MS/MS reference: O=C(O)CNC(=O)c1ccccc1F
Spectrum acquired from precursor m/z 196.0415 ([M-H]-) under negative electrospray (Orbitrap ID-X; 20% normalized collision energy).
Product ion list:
95.0297	100	C6H4F-
132.0449	73	C8H6NO-
196.0407	64	C9H7FNO3-
152.0510	41	C8H7FNO-
102.0344	18	C7H4N-
176.0347	15	C9H6NO3-
92.0501	8	C6H6N-
148.0398	6	C8H6NO2-
104.0501	6	C7H6N-
93.0341	6
100.0035	5	C3H2NO3-
139.0195	4
125.0403	4	C7H6FO-
120.0251	3	C7H3FN-
41.9981	3	CNO-
146.0241	3
150.0354	2	C8H5FNO-
118.0292	2	C7H4NO-
